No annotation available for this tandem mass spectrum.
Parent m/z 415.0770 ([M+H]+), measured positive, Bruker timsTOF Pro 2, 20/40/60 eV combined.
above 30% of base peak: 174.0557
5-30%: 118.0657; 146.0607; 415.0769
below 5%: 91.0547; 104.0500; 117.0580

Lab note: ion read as [M+H]+, so M = 415.0770 - 1.0073 = 414.0697 Da.
Allowing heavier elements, C19H19BrN4O2 fits at +1.4 ppm (RDBE 12).
Breaking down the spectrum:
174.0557 C10H8NO2+, loss of C9H12BrN3
146.0607 C9H8NO+, loss of C10H12BrN3O
118.0657 C8H8N+, loss of C11H12BrN3O2
Suggested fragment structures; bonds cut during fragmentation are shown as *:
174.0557 *C(=O)c1ccc2c(c1)CCC(=O)N2
146.0607 *c1ccc2c(c1)CCC(=O)N2
Everything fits 6-[4-(5-bromopyridin-2-yl)piperazine-1-carbonyl]-1,2,3,4-tetrahydroquinolin-2-one, C19H19BrN4O2, SMILES c1cc(C(=O)N2CCN(c3ccc(Br)cn3)CC2)cc2c1NC(=O)CC2.
